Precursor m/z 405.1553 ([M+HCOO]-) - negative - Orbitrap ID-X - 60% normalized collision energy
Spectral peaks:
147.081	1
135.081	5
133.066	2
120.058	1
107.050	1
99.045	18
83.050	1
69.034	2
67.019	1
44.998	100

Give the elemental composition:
C20H24O6
Which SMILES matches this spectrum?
C1(C)=CC(=O)C=C(C)C(OC(=O)C(C)=CC)C(O)C2C(=C)C(=O)OC2C1
